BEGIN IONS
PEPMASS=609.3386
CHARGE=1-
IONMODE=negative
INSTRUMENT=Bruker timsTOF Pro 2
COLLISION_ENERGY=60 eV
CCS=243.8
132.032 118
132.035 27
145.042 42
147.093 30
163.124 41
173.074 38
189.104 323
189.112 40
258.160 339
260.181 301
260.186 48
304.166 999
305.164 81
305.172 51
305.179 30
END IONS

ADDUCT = [2M-H]-
NEUTRAL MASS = 305.1739
FORMULA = C16H23N3O3
FRAGMENTS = 304.166 C16H22N3O3-; 258.160 C15H20N3O-; 189.104 C11H13N2O-; 163.124 C10H15N2-; 145.042 C8H5N2O-
SMILES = CC(C)CC(NC(=O)c1cccnc1N1CCCC1)C(=O)O
